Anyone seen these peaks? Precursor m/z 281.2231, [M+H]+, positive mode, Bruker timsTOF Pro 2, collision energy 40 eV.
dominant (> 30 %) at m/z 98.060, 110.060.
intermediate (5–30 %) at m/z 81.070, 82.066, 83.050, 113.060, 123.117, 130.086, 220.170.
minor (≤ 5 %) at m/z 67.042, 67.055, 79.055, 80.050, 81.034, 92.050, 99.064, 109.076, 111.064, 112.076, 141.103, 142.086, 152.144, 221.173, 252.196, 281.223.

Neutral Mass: 280.2151
Precursor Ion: C16H29N2O2+
Fragments: 110.060 C6H8NO+; 98.060 C5H8NO+; 83.050 C5H7O+
Formula: C16H28N2O2
Rdbe: 4
Groups: amide, methoxy, secondary amine, pyrrolidine
Smiles: COCC1(C(=O)NC2CCC3CCCC3C2)CCNC1
